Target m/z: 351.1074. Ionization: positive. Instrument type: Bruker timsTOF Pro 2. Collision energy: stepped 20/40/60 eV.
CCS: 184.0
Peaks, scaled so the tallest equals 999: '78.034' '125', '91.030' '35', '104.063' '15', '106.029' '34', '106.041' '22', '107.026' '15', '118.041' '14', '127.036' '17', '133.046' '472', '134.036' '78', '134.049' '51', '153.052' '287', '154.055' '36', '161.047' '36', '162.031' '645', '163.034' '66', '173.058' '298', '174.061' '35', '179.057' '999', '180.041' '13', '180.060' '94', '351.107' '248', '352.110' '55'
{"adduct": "[M+H]+", "formula": "C16H13F3N4O2", "smiles": "CC(NC(=O)c1cccn2c(=O)[nH]nc12)c1cccc(C(F)(F)F)c1"}
